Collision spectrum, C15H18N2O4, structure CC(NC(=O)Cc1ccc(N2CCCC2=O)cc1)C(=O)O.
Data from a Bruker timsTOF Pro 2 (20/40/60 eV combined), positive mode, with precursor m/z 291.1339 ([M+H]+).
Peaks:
s [30-100%]: 174.0924; 202.0872
m [5-30%]: 106.0662; 245.1292
w [0-5%]: 131.0863; 291.1350; 118.0664; 119.0741; 146.0973; 90.0537; 220.0975
Ion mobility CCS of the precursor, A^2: 163.3
